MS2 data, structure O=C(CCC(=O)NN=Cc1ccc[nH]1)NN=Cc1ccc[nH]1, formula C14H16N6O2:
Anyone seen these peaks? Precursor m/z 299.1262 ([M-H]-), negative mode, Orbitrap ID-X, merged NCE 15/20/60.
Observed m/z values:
# m/z, norm. int., Ion
41.9980, 38, CNO-
91.0293, 999, C5H3N2-
92.0372, 63, C5H4N2-
93.0451, 103, C5H5N2-
98.0240, 506, C4H4NO2-
108.0559, 665, C5H6N3-
190.0610, 959, C9H8N3O2-
299.1245, 49, C14H15N6O2-
